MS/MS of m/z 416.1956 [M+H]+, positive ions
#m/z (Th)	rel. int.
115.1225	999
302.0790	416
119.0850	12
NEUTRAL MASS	415.1871
CANDIDATE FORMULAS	C20H26ClN7O (-1.0 ppm), C23H24F3N3O (+2.8 ppm), C14H30FN5O6S (-4.2 ppm); 55 CHNOPSFCl formulas within 5 ppm
FORMULA	C23H24F3N3O
FRAGMENTS	302.0790 C17H11F3NO+; 115.1225 C6H15N2+
SMILES	CCN1CCN(C(c2ccc(C(F)(F)F)cc2)c2ccc3cccnc3c2O)CC1
INSTRUMENT	Orbitrap ID-X
COLLISION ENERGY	NCE 15
